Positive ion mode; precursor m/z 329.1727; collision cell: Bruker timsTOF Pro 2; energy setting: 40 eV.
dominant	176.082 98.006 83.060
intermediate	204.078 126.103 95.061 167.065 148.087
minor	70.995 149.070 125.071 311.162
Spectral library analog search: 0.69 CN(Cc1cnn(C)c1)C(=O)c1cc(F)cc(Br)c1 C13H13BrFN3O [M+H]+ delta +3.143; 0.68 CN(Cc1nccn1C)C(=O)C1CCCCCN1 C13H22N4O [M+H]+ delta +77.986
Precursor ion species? [M+H]+
Anyone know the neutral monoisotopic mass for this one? 328.1648
Which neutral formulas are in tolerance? C16H20N6O2 (+2.0 ppm), C12H28N2O6S (-4.2 ppm), C11H20F4N6O (+5.9 ppm), C11H18F2N10 (-9.1 ppm); 45 CHNOPSFCl formulas within 10 ppm
Molecular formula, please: C16H20N6O2
What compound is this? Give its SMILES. Cc1nc2cc(=O)[nH]n2c(C)c1CC(=O)N(C)CCc1c[nH]cn1
